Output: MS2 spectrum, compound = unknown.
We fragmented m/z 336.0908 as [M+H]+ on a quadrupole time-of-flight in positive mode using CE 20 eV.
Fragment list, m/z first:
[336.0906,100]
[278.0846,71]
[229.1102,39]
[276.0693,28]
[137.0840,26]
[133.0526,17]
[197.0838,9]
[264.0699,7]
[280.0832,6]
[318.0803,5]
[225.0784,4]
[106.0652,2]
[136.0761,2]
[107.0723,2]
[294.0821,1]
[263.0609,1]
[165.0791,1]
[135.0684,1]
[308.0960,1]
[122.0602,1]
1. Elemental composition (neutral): C16H17NO5S
2. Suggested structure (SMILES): COCC(=O)Nc1ccc(Oc2ccc(S(C)(=O)=O)cc2)cc1
